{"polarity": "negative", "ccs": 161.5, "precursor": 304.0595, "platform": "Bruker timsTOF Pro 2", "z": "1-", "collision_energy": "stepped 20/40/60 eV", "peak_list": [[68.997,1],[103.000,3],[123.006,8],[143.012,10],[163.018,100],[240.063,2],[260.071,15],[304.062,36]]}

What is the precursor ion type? [M-H]-. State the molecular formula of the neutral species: C13H11F4NO3. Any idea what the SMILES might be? Fc1ccc(C(=O)N2CCC(C(=O)O)C2)c(C(F)(F)F)c1.
